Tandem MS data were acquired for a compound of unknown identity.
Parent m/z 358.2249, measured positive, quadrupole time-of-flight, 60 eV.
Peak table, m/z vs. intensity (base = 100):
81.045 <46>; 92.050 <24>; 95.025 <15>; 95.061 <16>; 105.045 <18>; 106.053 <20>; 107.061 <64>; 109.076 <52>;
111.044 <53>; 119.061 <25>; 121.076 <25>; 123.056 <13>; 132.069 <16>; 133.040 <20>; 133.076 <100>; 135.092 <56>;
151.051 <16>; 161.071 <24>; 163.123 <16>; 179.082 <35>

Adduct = [M+H]+
Formula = C19H27N5O2
Groups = amide; piperidine; imidazole; pyrazole
Smiles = CCn1nccc1C1CCN(C(=O)C2CCCOC2c2ncc[nH]2)CC1
